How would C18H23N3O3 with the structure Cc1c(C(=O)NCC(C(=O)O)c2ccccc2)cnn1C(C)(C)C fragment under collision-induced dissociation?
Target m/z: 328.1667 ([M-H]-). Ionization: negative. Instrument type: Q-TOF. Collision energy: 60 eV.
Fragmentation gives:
strong (>30%): 81.0449 106.0405 124.0514
medium (5-30%): 80.0370 80.0496 90.0091 123.0427 137.1086 180.1147
